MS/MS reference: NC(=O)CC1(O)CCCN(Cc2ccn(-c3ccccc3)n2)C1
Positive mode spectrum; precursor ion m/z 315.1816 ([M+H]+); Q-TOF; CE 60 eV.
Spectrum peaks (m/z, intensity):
77.0386(46%) 103.0546(25%) 104.0510(13%)
116.0498(39%) 117.0576(61%) 130.0656(82%)
156.0687(14%) 157.0768(100%)
CCS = 175.8
